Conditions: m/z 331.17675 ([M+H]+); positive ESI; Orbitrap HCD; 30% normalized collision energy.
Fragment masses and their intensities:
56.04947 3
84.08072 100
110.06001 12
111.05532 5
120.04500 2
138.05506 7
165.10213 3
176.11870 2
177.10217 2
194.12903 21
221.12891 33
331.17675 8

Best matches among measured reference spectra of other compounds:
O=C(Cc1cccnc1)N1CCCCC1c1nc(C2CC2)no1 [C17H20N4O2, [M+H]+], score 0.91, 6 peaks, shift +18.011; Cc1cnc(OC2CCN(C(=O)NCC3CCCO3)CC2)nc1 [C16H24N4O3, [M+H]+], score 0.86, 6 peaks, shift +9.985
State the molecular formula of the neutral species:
C17H22N4O3
Main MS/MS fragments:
221.12891 C12H17N2O2+; 194.12903 C10H16N3O+; 138.05506 C7H8NO2+; 110.06001 C6H8NO+; 84.08072 C5H10N+
The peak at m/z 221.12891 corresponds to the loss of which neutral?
C5H6N2O
Ring/double-bond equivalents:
9
Best-matching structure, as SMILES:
Cc1ccc(OCC2CCN(C(=O)Cc3c(C)noc3C)C2)nn1
